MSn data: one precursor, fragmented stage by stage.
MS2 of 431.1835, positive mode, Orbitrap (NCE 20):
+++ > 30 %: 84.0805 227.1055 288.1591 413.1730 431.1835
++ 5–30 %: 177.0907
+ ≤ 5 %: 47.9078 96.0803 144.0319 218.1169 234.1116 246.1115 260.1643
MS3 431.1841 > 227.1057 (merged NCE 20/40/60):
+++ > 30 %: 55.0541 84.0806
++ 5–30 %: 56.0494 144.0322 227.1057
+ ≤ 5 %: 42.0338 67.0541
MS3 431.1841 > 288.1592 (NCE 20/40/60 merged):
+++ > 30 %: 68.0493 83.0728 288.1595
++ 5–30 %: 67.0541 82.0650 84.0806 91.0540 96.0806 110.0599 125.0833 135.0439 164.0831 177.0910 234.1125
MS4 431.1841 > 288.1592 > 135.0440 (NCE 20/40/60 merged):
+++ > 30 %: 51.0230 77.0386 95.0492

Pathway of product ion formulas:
C22H28ClN4O3+ -(C12H12O3)-> C10H16ClN4+
C22H28ClN4O3+ -(C5H6ClN3)-> C17H22NO3+ -(C9H15NO)-> C8H7O2+
1. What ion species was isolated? [M+H]+
2. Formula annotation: C22H27ClN4O3
3. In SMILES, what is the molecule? c12cccc(OCC(=O)N3CCC(N(C)c4ncc(Cl)cn4)CC3)c1OC(C)(C)C2
